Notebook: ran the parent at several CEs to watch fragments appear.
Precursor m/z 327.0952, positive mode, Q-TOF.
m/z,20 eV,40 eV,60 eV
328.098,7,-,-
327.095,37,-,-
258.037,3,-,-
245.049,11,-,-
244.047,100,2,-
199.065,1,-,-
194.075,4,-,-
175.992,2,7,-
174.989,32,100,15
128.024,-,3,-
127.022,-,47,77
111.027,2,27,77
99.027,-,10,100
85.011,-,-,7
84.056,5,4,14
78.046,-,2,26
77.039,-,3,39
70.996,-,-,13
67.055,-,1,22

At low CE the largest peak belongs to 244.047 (C10H14NO2S2+); by high CE, 99.027 (C5H7S+) is largest.
- Selected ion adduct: [M+H]+
- Best-fit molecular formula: C13H18N4O2S2
- Proposed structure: Cc1cc(C)c(S(=O)(=O)N2CCCC2c2nncn2C)s1
